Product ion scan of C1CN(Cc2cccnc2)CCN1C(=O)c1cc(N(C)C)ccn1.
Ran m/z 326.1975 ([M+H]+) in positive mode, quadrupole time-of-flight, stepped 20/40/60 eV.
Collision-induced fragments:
Large, > 30 %: 121.0763 [C7H9N2+]	192.1138 [C10H14N3O+]	308.1869 [C18H22N5+]	326.1978 [C18H24N5O+] | Medium, 5–30 %: 92.0496 [C6H6N+]	94.0648 [C6H8N+]	106.0527 [C6H6N2+]	148.0876 [C8H10N3+]	283.1551 [C16H19N4O+]
Ion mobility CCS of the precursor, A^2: 183.6
